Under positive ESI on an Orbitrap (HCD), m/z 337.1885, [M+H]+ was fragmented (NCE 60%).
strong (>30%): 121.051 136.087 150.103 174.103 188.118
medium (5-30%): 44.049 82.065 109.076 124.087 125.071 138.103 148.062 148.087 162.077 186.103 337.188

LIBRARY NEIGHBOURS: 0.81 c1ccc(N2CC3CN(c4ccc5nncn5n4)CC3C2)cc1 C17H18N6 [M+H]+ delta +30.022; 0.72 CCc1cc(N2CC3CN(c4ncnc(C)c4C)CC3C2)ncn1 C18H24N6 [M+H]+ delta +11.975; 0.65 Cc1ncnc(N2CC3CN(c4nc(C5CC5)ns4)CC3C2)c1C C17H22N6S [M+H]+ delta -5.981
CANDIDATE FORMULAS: C19H23F3N2 (-0.3 ppm), C17H20N8 (+0.4 ppm), C14H29N2O5P (-0.6 ppm), C9H21F5N8 (+0.9 ppm); 11 CHNOPSFCl formulas within 5 ppm
FORMULA: C17H20N8
SMILES: Cc1cc(C)nc(N2CC3CN(c4ccc5nncn5n4)CC3C2)n1
NAME: 4,6-dimethyl-2-(5-{[1,2,4]triazolo[4,3-b]pyridazin-6-yl}-octahydropyrrolo[3,4-c]pyrrol-2-yl)pyrimidine
